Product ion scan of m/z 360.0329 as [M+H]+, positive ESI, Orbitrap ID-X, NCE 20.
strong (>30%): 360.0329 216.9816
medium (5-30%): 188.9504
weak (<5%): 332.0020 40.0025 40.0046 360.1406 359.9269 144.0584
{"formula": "C14H15Cl2N3O2S", "rdbe": "8", "smiles": "CCOc1c(Cl)cc(C(=O)Nc2nnc(C(C)C)s2)cc1Cl"}
